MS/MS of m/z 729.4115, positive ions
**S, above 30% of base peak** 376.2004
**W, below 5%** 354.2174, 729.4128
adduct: [2M+Na]+
formula: C21H27N3O2
fragments: 376.2004 C21H27N3NaO2+
instrument: Bruker timsTOF Pro 2
collision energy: 20 eV
ccs: 252.3
